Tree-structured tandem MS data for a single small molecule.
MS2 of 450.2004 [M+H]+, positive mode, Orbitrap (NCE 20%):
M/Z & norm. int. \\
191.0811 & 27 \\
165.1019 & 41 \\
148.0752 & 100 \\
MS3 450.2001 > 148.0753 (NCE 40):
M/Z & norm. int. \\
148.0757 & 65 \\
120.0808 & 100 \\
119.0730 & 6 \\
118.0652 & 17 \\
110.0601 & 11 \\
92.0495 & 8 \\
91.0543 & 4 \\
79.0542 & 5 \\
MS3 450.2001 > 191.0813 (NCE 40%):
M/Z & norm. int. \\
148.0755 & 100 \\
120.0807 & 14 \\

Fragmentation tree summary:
C23H27F3N3O3+ -(C14H17F3N2O2)-> C9H10NO+
C23H27F3N3O3+ -(C13H16F3NO)-> C10H11N2O2+
FORMULA: C23H26F3N3O3
SMILES: O=C(NCc1cc2c([nH]c1=O)CCC2)NC(c1cccc(C(F)(F)F)c1)C1CCOCC1
